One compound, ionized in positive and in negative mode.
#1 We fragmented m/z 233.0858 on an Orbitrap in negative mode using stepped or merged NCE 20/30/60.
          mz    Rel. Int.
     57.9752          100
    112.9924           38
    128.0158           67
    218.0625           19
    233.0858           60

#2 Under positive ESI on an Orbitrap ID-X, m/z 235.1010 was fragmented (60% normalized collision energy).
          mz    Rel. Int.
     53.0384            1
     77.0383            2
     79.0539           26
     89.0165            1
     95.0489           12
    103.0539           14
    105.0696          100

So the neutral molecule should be 234.0931 from 233.0858 as [M-H]-, 234.0937 from 235.1010 as [M+H]+.
- Which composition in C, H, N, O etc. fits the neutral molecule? C11H14N4S
- Dominant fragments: from the [M+H]+ precursor, 105.0696 C8H9+; 103.0539 C8H7+; 79.0539 C6H7+
- Which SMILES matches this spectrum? CSc1n[nH]c(NCc2cccc(C)c2)n1
